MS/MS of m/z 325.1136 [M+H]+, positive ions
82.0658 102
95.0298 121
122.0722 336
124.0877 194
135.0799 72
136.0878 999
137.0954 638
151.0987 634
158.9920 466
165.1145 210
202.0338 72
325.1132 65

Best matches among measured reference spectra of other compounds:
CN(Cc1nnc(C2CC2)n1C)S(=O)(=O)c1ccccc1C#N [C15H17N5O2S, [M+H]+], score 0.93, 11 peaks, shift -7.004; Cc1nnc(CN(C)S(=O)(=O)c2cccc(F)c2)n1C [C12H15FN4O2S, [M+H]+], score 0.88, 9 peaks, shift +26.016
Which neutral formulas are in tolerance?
C16H21ClN2OS (0.0 ppm), C14H17FN4O2S (+2.2 ppm), C12H21ClN2O6 (-7.7 ppm), C8H17ClF4N6O (-7.8 ppm), C16H20O5S (+9.8 ppm); 64 CHNOPSFCl formulas within 10 ppm
Anyone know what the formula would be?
C14H17FN4O2S
Annotated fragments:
202.0338 C8H9FNO2S+; 158.9920 C6H4FO2S+; 95.0298 C6H4F+
In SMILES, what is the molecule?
CN(Cc1nnc(C2CC2)n1C)S(=O)(=O)c1ccccc1F
Instrument:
Bruker timsTOF Pro 2
CE:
40 eV
CCS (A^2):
170.2
